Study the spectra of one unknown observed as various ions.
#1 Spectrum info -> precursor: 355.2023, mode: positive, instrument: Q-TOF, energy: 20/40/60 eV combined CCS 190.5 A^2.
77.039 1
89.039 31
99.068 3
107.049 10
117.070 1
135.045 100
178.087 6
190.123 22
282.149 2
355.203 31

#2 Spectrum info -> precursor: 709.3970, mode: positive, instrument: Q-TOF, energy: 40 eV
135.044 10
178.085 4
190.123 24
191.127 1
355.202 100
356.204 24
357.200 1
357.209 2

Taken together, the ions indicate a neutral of 354.1950 from 355.2023 as [M+H]+, 354.1949 from 709.3970 as [2M+H]+.
- Which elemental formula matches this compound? C21H26N2O3
- Top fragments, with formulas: from the [2M+H]+ precursor, 355.202 C21H27N2O3+, 190.123 C12H16NO+, 178.085 C10H12NO2+, 135.044 C8H7O2+
- What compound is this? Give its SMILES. CN1CCOC(CN(C)C(=O)c2cccc(CO)c2)C1c1ccccc1
